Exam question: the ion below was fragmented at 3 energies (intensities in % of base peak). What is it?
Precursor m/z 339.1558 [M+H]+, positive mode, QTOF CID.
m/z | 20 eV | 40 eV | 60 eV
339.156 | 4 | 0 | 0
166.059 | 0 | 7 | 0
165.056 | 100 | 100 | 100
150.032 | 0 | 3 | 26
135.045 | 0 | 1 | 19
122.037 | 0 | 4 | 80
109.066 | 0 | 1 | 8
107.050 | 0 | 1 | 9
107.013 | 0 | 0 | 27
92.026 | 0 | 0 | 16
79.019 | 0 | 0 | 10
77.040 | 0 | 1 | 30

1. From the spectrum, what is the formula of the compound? C16H22N2O6
2. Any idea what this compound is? 2-{[(4R)-1-(2,4-dimethoxybenzoyl)-4-hydroxypyrrolidin-3-yl](methyl)amino}acetic acid
3. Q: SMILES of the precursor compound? COc1ccc(C(=O)N2CC(O)C(N(C)CC(=O)O)C2)c(OC)c1
